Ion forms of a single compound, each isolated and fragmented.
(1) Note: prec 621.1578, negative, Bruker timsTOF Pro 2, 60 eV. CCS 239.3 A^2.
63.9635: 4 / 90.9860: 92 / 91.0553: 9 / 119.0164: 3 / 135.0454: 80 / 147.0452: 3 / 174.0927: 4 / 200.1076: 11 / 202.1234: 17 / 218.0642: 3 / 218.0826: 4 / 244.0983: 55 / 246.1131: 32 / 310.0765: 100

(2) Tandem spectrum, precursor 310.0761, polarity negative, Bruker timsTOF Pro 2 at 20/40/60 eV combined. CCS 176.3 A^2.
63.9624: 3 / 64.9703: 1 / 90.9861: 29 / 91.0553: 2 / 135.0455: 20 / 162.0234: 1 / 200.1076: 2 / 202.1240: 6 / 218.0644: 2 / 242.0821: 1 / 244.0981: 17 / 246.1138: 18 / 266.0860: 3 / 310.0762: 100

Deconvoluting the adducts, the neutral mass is 311.0825 from 621.1578 as [2M-H]-, 311.0834 from 310.0761 as [M-H]-.
FORMULA	C14H17NO5S
FRAGMENTS	from the [M-H]- precursor, 246.1138 C14H16NO3-, 244.0981 C14H14NO3-, 202.1240 C13H16NO-, 135.0455 C8H7O2-, 90.9861 C2H3O2S-
SMILES	O=C(O)c1ccc(CCNC(=O)C2CCS(=O)(=O)C2)cc1
